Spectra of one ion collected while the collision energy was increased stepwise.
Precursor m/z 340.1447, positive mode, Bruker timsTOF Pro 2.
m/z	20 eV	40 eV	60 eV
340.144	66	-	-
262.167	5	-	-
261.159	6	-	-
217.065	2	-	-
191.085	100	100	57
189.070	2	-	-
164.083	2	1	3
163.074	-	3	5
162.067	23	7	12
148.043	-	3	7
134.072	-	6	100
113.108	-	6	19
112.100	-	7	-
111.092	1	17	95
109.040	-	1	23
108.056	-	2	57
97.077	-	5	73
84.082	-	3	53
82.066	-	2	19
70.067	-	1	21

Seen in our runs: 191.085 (C7H15N2O2S+) tops the low-energy scan, 134.072 (C7H8N3+) tops the high-energy scan.
Question: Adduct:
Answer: [M+H]+
Question: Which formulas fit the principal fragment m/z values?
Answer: 191.085 C7H15N2O2S+, 162.067 C8H8N3O+, 134.072 C7H8N3+, 113.108 C6H13N2+, 111.092 C6H11N2+, 109.040 C5H5N2O+, 108.056 C5H6N3+, 97.077 C5H9N2+
Question: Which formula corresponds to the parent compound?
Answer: C14H21N5O3S
Question: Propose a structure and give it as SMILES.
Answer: CC1CN(Cc2cc(-c3cnn(C)c3)no2)CCN1S(C)(=O)=O
